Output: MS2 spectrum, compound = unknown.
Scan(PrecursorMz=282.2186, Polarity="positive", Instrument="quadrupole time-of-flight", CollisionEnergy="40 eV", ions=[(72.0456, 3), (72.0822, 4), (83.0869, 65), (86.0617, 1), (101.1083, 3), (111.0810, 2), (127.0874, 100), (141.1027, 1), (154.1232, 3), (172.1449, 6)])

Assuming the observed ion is [M+H]+, M is 282.2186 - 1.0073 = 281.2113 Da.
Tolerance 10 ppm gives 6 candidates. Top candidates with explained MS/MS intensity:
C8H27N9S +1.1 ppm, 42%
C15H27N3O2 +3.5 ppm, 100%
C8H24FN9O +9.0 ppm, 45%
C10H25F2N7 -9.3 ppm, 44%
Fragment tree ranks C15H27N3O2 first (+3.5 ppm, RDBE 4).
Fragment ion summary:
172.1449 C8H18N3O+, loss of C7H10O
127.0874 C6H11N2O+, loss of C9H17NO
101.1083 C5H13N2+, loss of C10H15NO2
83.0869 C6H11+, loss of C9H17N3O2
72.0822 C4H10N+, loss of C11H18N2O2
Fragment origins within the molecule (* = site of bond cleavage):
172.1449 *N1CN(CCN(C)C)C(=O)C1C
101.1083 *CN(*)CCN(C)C
83.0869 *C1CCC(C)C1
72.0822 *CCN(C)C
The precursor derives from 3-[2-(dimethylamino)ethyl]-5-methyl-1-(3-methylcyclopentanecarbonyl)imidazolidin-4-one (C15H27N3O2), SMILES CC1CCC(C(=O)N2CN(CCN(C)C)C(=O)C2C)C1.
Without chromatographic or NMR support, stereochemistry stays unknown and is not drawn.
